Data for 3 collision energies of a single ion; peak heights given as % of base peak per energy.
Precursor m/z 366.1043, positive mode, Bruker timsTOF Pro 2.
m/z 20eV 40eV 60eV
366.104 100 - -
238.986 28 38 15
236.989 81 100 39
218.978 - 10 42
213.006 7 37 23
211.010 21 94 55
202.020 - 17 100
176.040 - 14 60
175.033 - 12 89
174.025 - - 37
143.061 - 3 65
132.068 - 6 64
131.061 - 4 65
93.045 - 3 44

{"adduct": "[M+H]+", "fragments": "236.989 C10H6ClN2OS+; 218.978 C10H4ClN2S+; 211.010 C9H8ClN2S+; 176.040 C9H8N2S+; 175.033 C9H7N2S+; 174.025 C9H6N2S+; 93.045 C5H5N2+", "formula": "C17H20ClN3O2S", "name": "1-[2-(5-chlorothiophen-2-yl)pyridin-3-yl]-3-[(1s,4s)-4-(hydroxymethyl)cyclohexyl]urea", "smiles": "O=C(Nc1cccnc1-c1ccc(Cl)s1)NC1CCC(CO)CC1"}
